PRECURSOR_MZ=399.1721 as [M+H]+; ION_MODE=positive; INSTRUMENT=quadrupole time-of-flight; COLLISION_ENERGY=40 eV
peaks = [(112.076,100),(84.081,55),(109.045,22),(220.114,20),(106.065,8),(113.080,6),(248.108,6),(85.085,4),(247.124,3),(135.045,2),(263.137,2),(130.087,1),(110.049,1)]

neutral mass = 398.1642
formula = C22H23FN2O4
smiles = O=C(NC(C(=O)O)c1ccccc1)C1CCCN(C(=O)Cc2ccc(F)cc2)C1
